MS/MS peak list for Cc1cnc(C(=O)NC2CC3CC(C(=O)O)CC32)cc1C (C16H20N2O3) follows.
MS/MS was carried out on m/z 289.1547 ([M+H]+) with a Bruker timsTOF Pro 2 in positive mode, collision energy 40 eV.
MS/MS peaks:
**weak, <5%** 67.0545 [C5H7+]	95.0853 [C7H11+]	111.0806 [C7H11O+]
**medium, 5-30%** 79.0542 [C6H7+]	133.0765 [C8H9N2+]	134.0605 [C8H8NO+]	151.0870 [C8H11N2O+]
**strong, >30%** 77.0387 [C6H5+]	91.0546 [C7H7+]	93.0701 [C7H9+]	106.0654 [C7H8N+]
Ion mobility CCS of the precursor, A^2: 173.6
